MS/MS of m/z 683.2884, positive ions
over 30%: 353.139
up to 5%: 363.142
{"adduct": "[2M+Na]+", "formula": "C17H19FN4O2", "instrument": "Bruker timsTOF Pro 2", "collision_energy": "stepped 20/40/60 eV", "ccs": "258.3"}
